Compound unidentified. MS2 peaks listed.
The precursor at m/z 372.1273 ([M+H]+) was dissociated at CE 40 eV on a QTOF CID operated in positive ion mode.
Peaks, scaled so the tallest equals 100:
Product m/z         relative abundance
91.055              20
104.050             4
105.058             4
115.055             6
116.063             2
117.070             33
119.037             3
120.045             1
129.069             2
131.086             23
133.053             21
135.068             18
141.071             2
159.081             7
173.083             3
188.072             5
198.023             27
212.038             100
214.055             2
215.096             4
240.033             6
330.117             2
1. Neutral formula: C20H21NO4S
2. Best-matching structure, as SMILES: CS(=O)(=O)c1ccc2c(c1)N(C(=O)CC1CC1c1ccccc1)CCO2
